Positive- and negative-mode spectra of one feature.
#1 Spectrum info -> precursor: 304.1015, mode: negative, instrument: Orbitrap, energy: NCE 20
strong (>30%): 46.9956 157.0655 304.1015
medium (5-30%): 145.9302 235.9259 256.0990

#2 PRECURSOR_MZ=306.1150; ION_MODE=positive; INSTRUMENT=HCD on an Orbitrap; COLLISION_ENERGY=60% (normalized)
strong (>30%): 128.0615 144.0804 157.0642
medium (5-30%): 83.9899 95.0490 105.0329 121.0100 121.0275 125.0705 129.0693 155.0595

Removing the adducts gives 305.1088 from 304.1015 as [M-H]-; 305.1077 from 306.1150 as [M+H]+.
Question: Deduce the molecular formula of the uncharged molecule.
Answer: C16H19NO3S
Question: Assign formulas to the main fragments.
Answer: from the [M-H]- precursor, 256.0990 C15H14NO3-; 157.0655 C11H9O-; 46.9956 CH3S-
Question: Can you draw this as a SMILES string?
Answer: CSCCC(NCc1ccc(-c2ccccc2)o1)C(=O)O
Question: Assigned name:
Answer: N-[(5-phenylfuran-2-yl)methyl]methionine
